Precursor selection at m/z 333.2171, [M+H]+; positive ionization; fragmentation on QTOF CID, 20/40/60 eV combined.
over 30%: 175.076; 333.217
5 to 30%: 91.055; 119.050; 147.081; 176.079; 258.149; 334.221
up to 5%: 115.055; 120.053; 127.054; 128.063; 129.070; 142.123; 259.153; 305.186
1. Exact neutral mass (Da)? 332.2100
2. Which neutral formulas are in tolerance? C19H28N2O3 (-0.5 ppm), C14H28F4N2O2 (+3.4 ppm), C17H25FN6 (-8.0 ppm); 17 CHNOPSFCl formulas within 10 ppm
3. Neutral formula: C19H28N2O3
4. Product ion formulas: 258.149 C16H20NO2+, 175.076 C11H11O2+, 147.081 C10H11O+, 119.050 C8H7O+, 91.055 C7H7+
5. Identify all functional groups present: amide, alcohol, tertiary amine, benzene ring, pyrrolidine
6. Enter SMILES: CC1C(N(C)CCO)CCN1C(=O)c1cccc(C2CCOC2)c1
